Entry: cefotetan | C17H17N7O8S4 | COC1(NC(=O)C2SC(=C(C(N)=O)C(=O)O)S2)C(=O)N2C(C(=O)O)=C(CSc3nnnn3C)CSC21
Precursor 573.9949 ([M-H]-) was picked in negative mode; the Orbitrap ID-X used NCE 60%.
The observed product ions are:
**30-100%** 65.9980 [C3NO-],70.9830 [C2HNS-],73.9701,99.9858 [C3H2NOS-],115.0080 [C2H3N4S-],130.9501 [C3HNOS2-],131.9579 [C3H2NOS2-],174.9399,175.9477 [C4H2NO3S2-]
**5-30%** 56.9799 [C2HS-],57.9752 [CNS-],63.9442,81.9752 [C3NS-],143.9579 [C4H2NOS2-],157.9371 [C4NO2S2-],171.9528 [C5H2NO2S2-]
